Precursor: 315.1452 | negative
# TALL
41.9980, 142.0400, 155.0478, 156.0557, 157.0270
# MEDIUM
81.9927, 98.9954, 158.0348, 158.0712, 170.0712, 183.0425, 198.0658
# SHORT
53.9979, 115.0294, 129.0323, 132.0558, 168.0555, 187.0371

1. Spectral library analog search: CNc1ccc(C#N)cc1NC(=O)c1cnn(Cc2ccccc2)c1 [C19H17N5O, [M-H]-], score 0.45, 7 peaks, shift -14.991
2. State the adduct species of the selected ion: [M-H]-
3. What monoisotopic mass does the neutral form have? 316.1535
4. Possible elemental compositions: C12H24F3N2O2P (-0.9 ppm), C9H25FN6OS2 (+3.0 ppm), C16H20N4O3 (-3.4 ppm); 19 CHNOPSFCl formulas within 5 ppm
5. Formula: C16H20N4O3
6. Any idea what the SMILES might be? CC1Nc2cc(C#N)ccc2NC(=O)C1NC(=O)OC(C)(C)C
7. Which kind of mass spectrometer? Orbitrap ID-X
8. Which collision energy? 60% (normalized)
